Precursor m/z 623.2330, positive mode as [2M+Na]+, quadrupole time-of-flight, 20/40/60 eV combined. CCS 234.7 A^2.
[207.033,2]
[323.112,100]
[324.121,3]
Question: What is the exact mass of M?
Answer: 300.1222
Question: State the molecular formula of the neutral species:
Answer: C15H16N4O3
Question: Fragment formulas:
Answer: 323.112 C15H16N4NaO3+
Question: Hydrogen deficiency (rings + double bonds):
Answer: 10
